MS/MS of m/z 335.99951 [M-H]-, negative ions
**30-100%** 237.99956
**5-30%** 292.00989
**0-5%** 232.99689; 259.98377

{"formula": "C14H11NO5S2", "fragments": "292.00989 C13H10NO3S2-; 237.99956 C10H8NO2S2-", "groups": "carboxylic acid; ester; amide; methoxy; thiophene", "smiles": "COC(=O)c1sc(-c2cccs2)cc1NC(=O)C=CC(=O)O", "instrument": "Orbitrap ID-X", "collision_energy": "NCE 20%"}
